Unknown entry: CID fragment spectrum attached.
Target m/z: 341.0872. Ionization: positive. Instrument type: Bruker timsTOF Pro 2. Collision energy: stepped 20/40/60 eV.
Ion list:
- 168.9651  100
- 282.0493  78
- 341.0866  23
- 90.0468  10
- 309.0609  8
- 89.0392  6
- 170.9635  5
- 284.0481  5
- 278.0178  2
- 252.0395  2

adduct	[M+H]+
neutral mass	340.0786
formula	C15H21BrN2O2
rdbe	6
smiles	CNC(=O)C1(COC)CCCN1Cc1ccccc1Br
